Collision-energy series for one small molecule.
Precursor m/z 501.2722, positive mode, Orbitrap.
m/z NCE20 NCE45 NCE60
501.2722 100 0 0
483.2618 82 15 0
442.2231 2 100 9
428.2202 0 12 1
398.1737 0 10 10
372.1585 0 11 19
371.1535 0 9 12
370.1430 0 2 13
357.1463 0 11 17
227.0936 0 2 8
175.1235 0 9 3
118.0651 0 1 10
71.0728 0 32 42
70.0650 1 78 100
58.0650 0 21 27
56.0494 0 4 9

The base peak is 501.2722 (C27H33N8O2+) when the collision energy is low and 70.0650 (C4H8N+) when it is high.
Which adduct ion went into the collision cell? [M+H]+. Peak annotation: 483.2618 C27H31N8O+, 428.2202 C24H26N7O+, 398.1737 C22H20N7O+, 372.1585 C20H18N7O+, 370.1430 C20H16N7O+, 357.1463 C20H17N6O+, 118.0651 C8H8N+, 71.0728 C4H9N+. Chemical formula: C27H32N8O2. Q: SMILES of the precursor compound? C=CCn1c(=O)c2cnc(Nc3ccc(N4CCN(C)CC4)cc3)nc2n1-c1cccc(C(C)(C)O)n1.
